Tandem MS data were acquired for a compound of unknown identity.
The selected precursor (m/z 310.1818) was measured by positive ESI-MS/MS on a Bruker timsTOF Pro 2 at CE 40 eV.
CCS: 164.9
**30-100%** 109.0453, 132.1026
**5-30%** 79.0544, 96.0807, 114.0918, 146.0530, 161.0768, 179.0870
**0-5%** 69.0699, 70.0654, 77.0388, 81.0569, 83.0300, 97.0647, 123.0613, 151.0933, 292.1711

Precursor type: [M+H]+. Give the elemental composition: C17H24FNO3. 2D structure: CC(CC(=O)N1C(CO)CCC1CO)Cc1cccc(F)c1. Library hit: rac-1-[(2R,5R)-2,5-bis(hydroxymethyl)pyrrolidin-1-yl]-4-(3-fluorophenyl)-3-methylbutan-1-one.
